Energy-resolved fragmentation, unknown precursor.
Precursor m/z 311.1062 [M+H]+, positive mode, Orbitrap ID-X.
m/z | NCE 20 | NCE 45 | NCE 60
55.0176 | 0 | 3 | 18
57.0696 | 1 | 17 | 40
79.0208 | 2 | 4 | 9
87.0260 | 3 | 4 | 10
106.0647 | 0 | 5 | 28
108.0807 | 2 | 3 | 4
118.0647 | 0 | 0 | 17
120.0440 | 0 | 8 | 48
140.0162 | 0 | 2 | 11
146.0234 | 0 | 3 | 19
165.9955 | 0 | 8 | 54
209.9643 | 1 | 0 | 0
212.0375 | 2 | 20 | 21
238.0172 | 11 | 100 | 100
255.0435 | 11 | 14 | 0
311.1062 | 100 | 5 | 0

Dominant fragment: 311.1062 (C14H19N2O4S+) at low energy, 238.0172 (C10H8NO4S+) at high energy.
Question: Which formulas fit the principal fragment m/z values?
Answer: 255.0435 C10H11N2O4S+, 238.0172 C10H8NO4S+, 212.0375 C9H10NO3S+, 165.9955 C7H4NO2S+, 146.0234 C8H4NO2+, 140.0162 C6H6NOS+, 120.0440 C7H6NO+, 118.0647 C8H8N+
Question: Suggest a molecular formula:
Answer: C14H18N2O4S
Question: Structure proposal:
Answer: CC(C)CNC(=O)c1cccc(N2C(=O)CCS2(=O)=O)c1
